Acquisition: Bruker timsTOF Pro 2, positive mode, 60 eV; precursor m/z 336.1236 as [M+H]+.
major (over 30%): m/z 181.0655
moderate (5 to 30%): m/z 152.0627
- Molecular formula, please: C20H17NO4
- Inferred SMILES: O=C1OCC2CN(C(=O)C3c4ccccc4Oc4ccccc43)CC12
- Known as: rac-(3aR,6aS)-5-(9H-xanthene-9-carbonyl)-hexahydro-1H-furo[3,4-c]pyrrol-1-one
